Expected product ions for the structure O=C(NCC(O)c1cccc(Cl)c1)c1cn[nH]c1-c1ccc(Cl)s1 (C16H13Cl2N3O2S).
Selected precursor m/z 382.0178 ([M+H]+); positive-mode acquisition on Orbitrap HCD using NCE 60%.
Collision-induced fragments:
m/z 210.973 (100) / 183.962 (58) / 182.978 (7) / 176.004 (6) / 174.996 (12) / 167.967 (9) / 155.967 (35) / 154.972 (11).
